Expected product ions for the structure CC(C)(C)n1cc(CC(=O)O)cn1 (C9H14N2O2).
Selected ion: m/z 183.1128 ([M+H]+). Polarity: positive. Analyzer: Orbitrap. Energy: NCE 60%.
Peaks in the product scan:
41.039[31] C3H5+, 54.034[72], 57.070[137] C4H9+, 81.045[1000] C4H5N2+, 127.050[50] C5H7N2O2+
